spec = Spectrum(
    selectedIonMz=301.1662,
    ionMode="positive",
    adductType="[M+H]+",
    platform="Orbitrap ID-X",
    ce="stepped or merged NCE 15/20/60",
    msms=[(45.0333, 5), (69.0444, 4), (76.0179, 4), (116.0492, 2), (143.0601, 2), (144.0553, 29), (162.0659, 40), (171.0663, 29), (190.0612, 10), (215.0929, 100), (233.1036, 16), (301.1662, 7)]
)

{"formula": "C16H20N4O2", "smiles": "c1ccn(-c2ccnc(C(=O)N3CCOCC3(C)CC)c2)n1"}
